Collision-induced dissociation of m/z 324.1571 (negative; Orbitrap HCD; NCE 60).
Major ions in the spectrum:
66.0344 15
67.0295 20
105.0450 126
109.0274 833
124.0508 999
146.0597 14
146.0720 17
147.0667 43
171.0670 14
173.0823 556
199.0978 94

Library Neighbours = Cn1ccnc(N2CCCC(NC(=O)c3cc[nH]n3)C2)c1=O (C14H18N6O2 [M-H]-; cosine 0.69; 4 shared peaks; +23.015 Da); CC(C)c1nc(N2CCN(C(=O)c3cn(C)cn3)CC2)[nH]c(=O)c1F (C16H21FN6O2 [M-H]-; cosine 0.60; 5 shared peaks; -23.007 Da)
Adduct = [M-H]-
Neutral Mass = 325.1651
Formula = C16H19N7O
Precursor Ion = C16H18N7O-
Fragments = 173.0823 C9H9N4-, 124.0508 C5H6N3O-, 105.0450 C6H5N2-
Smiles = C1CN(c2ncnc3cc(C)[nH]c23)CCN1c1cc(OC)ncn1
